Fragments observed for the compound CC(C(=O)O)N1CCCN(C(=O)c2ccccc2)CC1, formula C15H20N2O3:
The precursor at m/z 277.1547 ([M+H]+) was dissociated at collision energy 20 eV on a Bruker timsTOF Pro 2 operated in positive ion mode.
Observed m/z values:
<pre>
(277.1550 100) C15H21N2O3+
(234.1134 8) C13H16NO3+
(231.1497 55) C14H19N2O+
(188.1083 3) C12H14NO+
(174.0925 5) C11H12NO+
(171.1138 4) C8H15N2O2+
(162.0923 49) C10H12NO+
(130.0871 3) C6H12NO2+
(128.0714 3) C6H10NO2+
(127.1237 12) C7H15N2+
(105.0342 43) C7H5O+
(77.0393 2) C6H5+
</pre>
